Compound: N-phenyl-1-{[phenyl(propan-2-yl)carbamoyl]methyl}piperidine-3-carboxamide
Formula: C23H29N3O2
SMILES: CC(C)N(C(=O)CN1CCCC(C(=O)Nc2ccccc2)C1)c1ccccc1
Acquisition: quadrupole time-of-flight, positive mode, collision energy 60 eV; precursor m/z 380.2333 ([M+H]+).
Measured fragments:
```
106.0654:100 [C7H8N+]
174.0917:55 [C11H12NO+]
84.0811:26 [C5H10N+]
124.0761:23 [C7H10NO+]
217.1340:20 [C13H17N2O+]
96.0810:19 [C6H10N+]
112.0761:16 [C6H10NO+]
94.0655:16 [C6H8N+]
120.0448:14 [C7H6NO+]
92.0499:11 [C6H6N+]
77.0389:11 [C6H5+]
146.0965:10 [C10H12N+]
132.0451:8 [C8H6NO+]
81.0338:6 [C5H5O+]
70.0652:4 [C4H8N+]
130.0657:4 [C9H8N+]
79.0545:4 [C6H7+]
146.0602:4 [C9H8NO+]
132.0811:4 [C9H10N+]
131.0732:3 [C9H9N+]
```
CCS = 203.8
